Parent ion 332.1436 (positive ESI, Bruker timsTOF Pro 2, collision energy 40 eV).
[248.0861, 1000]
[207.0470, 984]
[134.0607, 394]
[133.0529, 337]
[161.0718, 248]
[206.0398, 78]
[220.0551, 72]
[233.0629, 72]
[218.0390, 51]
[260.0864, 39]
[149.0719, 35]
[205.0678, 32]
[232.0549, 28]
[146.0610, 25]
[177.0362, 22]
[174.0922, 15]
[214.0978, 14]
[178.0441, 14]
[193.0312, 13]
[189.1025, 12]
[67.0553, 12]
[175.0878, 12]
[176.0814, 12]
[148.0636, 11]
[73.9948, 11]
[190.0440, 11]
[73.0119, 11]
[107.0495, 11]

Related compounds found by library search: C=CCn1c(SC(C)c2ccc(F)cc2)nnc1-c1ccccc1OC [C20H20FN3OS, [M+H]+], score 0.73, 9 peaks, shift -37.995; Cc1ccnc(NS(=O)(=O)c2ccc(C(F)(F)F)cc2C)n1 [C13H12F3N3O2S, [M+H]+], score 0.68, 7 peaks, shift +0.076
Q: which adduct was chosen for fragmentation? [M+H]+
Q: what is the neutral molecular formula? C17H21N3O2S
Annotated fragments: 260.0864 C13H14N3OS+; 248.0861 C12H14N3OS+; 220.0551 C10H10N3OS+; 218.0390 C10H8N3OS+; 206.0398 C9H8N3OS+
Deduced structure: C(C=C)n1c(SC2CCOCC2)nnc1-c1cccc(OC)c1
